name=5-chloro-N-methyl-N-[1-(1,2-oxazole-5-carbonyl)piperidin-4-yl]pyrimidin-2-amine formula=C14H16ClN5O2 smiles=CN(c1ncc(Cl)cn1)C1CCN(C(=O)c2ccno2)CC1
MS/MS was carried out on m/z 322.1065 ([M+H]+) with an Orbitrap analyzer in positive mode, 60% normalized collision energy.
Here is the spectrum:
55.0540:3[C4H7+] 56.0492:5[C3H6N+] 67.0539:5[C5H7+] 68.0127:20[C3H2NO+] 82.0647:3[C5H8N+] 84.0804:25[C5H10N+] 96.0076:100[C4H2NO2+] 110.0597:3[C6H8NO+] 125.0342:10[C5H5N2O2+] 142.0164:2[C5H5ClN3+] 144.0320:16[C5H7ClN3+] 179.0812:4[C9H11N2O2+]
